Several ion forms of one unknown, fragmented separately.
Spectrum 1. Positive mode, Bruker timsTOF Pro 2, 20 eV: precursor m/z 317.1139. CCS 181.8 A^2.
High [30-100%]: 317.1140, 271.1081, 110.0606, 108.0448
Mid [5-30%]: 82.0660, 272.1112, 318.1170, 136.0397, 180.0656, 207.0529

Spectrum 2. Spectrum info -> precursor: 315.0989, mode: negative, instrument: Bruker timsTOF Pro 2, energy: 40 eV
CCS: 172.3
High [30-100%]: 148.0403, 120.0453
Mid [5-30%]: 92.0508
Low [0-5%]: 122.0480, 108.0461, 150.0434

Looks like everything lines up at 316.1066 from 317.1139 as [M+H]+, 316.1062 from 315.0989 as [M-H]- neutral.
Q: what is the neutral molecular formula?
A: C16H16N2O5
Q: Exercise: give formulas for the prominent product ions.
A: from the [M+H]+ precursor, 271.1081 C15H15N2O3+, 136.0397 C7H6NO2+, 110.0606 C6H8NO+, 108.0448 C6H6NO+, 82.0660 C5H8N+
Q: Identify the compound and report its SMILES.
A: Cc1cc(OCC(=O)O)ccc1NC(=O)c1cc(C2CC2)no1
